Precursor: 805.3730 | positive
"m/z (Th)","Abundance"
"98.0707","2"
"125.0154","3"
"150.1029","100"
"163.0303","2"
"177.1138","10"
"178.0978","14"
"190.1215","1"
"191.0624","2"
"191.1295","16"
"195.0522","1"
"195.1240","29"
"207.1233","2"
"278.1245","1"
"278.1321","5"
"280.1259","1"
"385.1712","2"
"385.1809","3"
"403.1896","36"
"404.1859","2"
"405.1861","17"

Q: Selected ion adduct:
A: [2M+H]+
Q: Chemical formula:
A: C21H27ClN4O2
Q: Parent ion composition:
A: C42H55Cl2N8O4+
Q: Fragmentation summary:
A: 403.1896 C21H28ClN4O2+, 278.1321 C16H21ClNO+, 195.1240 C9H15N4O+, 191.1295 C10H15N4+, 178.0978 C9H12N3O+, 177.1138 C9H13N4+, 150.1029 C8H12N3+
Q: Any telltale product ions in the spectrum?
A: 125.0154 = chlorobenzyl
Q: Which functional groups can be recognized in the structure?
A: lactam, secondary amine, benzene ring, pyrazole, aryl chloride
Q: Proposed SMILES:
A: Cn1ccc(N2CCCC(NCC3(c4ccc(Cl)cc4)CCOCC3)C2=O)n1
Q: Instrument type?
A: Bruker timsTOF Pro 2
Q: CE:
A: 60 eV
Q: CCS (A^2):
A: 277.3
